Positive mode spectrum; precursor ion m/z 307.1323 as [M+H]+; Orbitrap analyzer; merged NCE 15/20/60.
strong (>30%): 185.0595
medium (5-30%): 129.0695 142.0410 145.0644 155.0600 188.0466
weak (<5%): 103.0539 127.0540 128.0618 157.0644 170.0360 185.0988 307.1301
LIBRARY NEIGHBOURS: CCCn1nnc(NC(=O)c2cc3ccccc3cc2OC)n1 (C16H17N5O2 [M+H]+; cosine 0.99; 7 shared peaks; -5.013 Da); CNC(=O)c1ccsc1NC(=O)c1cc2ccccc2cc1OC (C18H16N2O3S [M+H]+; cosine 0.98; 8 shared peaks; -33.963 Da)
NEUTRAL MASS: 306.1256
FORMULA: C20H18O3
GROUPS: ester, methoxy, benzene ring
SMILES: COc1cc2ccccc2cc1C(=O)Oc1ccc(C)c(C)c1
NAME: 3,4-dimethylphenyl 3-methoxy-2-naphthoate
